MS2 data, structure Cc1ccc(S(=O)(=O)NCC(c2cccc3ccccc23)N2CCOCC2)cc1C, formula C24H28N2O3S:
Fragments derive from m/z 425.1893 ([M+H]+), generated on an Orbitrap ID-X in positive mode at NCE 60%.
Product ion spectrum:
79.054(2);88.075(8);105.070(12);123.080(7);133.076(11);153.070(100)
168.081(5);169.088(5)
